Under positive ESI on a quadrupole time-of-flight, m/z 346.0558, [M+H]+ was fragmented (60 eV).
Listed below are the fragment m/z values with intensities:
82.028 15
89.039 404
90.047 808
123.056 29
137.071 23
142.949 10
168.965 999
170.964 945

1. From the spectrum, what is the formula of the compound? C16H16BrN3O
2. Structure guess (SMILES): c1ccnc(NCc2ccc(Br)cc2)c1OCCCC#N
